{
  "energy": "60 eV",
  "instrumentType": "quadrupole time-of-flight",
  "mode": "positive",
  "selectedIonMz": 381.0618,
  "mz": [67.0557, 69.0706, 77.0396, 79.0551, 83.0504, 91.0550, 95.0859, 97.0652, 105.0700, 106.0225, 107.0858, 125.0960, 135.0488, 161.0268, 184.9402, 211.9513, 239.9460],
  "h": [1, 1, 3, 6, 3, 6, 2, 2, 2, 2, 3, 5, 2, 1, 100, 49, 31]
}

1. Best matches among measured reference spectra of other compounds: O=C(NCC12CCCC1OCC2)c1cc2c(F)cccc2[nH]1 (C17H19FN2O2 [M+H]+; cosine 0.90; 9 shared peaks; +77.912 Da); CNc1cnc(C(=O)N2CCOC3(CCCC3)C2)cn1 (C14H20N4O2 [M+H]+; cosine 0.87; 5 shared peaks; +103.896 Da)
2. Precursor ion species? [M+H]+
3. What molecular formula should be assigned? C17H18BrFN2O2
4. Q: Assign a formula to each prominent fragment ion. 239.9460 C9H4BrFNO+, 211.9513 C8H4BrFN+, 125.0960 C8H13O+
5. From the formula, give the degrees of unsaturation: 9
6. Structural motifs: amide, benzene ring, indole, aryl fluoride, aryl bromide
7. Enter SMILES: CC1(C)C(NC(=O)c2cc3c(F)cc(Br)cc3[nH]2)C2CCOC21
8. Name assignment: 6-bromo-N-{7,7-dimethyl-2-oxabicyclo[3.2.0]heptan-6-yl}-4-fluoro-1H-indole-2-carboxamide
